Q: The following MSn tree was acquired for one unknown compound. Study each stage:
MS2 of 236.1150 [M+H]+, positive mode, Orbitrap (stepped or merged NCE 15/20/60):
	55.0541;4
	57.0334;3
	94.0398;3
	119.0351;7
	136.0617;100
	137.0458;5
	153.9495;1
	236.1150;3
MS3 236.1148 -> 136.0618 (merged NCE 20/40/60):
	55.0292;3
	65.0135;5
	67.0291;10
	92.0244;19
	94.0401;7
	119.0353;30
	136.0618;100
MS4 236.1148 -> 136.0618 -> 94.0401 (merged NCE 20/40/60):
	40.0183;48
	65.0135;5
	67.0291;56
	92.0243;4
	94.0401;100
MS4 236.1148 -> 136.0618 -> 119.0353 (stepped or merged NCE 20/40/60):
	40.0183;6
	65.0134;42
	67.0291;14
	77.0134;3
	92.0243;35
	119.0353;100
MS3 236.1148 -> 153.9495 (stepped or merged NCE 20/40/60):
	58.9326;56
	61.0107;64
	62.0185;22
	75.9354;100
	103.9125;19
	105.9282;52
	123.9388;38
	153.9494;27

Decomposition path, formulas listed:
C10H14N5O2+ -(C5H8O2)-> C5H6N5+ -(CH2N2)-> C4H4N3+
C10H14N5O2+ -(C5H8O2)-> C5H6N5+ -(H3N)-> C5H3N4+
Q: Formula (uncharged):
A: C10H13N5O2
Q: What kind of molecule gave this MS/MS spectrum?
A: Purine 2,3-dideoxyribonucleosides
Q: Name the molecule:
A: 2',3'-Dideoxyadenosine
Q: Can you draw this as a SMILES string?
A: O1C(CO)CCC1n1cnc2c(N)ncnc21
